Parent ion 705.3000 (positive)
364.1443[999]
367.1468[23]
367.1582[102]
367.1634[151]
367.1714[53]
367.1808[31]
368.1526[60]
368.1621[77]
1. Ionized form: [2M+Na]+
2. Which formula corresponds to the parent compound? C19H20FN3O2
3. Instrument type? Bruker timsTOF Pro 2
4. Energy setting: 20 eV
5. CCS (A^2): 256.6
